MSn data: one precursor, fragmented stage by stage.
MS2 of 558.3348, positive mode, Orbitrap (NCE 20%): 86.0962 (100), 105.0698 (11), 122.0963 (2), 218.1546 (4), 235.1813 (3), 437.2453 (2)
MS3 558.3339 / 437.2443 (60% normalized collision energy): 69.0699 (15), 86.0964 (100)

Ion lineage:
C34H44N3O4+, minus C8H11N gives C26H33N2O4+
{"adduct": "[M+H]+", "formula": "C34H43N3O4", "smiles": "Cc1cc(CCCC(CC(=O)NO)C(=O)NC(C(=O)NC(C)c2ccccc2)C(C)(C)C)ccc1-c1ccccc1"}
